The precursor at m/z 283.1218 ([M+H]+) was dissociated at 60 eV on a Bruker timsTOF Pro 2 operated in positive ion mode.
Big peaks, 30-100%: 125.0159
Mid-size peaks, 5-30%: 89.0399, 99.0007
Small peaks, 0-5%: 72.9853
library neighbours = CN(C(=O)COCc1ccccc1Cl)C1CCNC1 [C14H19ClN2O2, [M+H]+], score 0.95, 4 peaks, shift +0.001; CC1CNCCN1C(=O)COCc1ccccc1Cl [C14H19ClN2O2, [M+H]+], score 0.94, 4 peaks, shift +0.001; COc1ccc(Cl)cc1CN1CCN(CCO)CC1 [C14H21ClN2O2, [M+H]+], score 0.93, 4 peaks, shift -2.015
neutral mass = 282.1135
formula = C14H19ClN2O2
diagnostic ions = 125.0159 = chlorobenzyl
groups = amide; primary amine; benzene ring; pyrrolidine; aryl chloride
smiles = c1ccc(COCC(=O)N2CCCC2CN)c(Cl)c1
